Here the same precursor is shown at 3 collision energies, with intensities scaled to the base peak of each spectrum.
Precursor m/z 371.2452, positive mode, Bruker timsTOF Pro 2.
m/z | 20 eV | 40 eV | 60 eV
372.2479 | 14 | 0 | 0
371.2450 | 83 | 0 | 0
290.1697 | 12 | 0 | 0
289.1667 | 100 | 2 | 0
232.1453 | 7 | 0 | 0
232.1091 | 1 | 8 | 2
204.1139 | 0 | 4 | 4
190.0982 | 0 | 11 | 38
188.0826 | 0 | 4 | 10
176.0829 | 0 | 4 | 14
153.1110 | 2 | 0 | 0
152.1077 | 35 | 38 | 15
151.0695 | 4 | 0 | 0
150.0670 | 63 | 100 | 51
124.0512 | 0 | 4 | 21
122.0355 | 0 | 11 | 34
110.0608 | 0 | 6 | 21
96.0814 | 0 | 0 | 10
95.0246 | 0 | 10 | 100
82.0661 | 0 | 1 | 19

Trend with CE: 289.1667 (C15H21N4O2+) dominant early, 95.0246 (C4H3N2O+) dominant late.
Which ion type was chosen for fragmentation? [M+H]+
Annotated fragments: 289.1667 C15H21N4O2+; 190.0982 C10H12N3O+; 176.0829 C9H10N3O+; 152.1077 C9H14NO+; 150.0670 C7H8N3O+; 124.0512 C5H6N3O+; 122.0355 C5H4N3O+; 110.0608 C6H8NO+
Proposed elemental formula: C21H30N4O2
Assigned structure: O=C1CCC2CN(c3cncc(OC4CCCCC4)n3)CCC2N1C1CC1
